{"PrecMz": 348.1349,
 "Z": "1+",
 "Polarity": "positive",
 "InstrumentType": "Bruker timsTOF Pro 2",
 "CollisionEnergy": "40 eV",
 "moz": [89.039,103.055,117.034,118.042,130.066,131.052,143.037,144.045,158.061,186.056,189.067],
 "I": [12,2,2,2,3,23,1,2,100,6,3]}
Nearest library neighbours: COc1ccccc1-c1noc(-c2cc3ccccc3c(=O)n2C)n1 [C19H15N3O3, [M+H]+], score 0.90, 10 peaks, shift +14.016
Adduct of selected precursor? [M+H]+
What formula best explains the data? C20H17N3O3
Any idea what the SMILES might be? COCc1ccc(-c2noc(-c3cc4ccccc4c(=O)n3C)n2)cc1
